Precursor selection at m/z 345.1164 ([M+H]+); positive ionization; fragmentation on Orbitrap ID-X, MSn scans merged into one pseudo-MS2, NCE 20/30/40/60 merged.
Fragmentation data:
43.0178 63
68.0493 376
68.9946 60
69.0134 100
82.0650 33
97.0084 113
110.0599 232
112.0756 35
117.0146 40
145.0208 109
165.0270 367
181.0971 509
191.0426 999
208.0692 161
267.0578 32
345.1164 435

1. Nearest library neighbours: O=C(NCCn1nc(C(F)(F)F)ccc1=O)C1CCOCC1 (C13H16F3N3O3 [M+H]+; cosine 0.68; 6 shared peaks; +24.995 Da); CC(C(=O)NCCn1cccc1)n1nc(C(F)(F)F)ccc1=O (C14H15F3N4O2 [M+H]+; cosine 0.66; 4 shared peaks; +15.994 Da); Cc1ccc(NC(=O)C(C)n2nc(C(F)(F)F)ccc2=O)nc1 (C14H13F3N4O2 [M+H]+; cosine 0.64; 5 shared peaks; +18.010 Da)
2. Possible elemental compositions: C14H15F3N4O3 (-1.5 ppm), C9H18F2N6O4S (+3.8 ppm), C11H24N2O6S2 (+4.5 ppm); 43 CHNOPSFCl formulas within 5 ppm
3. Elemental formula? C14H15F3N4O3
4. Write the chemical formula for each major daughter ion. 208.0692 C7H9F3N3O+; 191.0426 C7H6F3N2O+; 181.0971 C9H13N2O2+; 165.0270 C5H4F3N2O+; 145.0208 C5H3F2N2O+; 110.0599 C6H8NO+; 68.0493 C4H6N+; 43.0178 C2H3O+
5. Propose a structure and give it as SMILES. Cc1noc(C)c1CC(=O)NCCn1nc(C(F)(F)F)ccc1=O
